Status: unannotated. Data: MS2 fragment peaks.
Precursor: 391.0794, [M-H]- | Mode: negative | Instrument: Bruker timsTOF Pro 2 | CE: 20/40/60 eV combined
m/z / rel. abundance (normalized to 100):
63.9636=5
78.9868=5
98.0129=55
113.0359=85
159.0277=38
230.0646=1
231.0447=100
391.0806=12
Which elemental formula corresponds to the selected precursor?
C18H19N2O4S2-
m/z 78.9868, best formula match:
CH3O2S-
Determine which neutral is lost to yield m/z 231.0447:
C10H8S
Q: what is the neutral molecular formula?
C18H20N2O4S2
Total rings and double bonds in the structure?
10
Q: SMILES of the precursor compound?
CN(CC(=O)NC1CCS(=O)(=O)C1)C(=O)c1ccc(-c2ccccc2)s1
